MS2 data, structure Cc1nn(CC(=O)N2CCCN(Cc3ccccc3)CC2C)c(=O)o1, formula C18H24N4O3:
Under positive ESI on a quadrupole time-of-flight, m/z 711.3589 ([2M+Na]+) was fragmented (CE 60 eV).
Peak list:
211.086 (2), 227.152 (4, C13H20N2Na+), 295.177 (4), 367.175 (100, C18H24N4NaO3+)
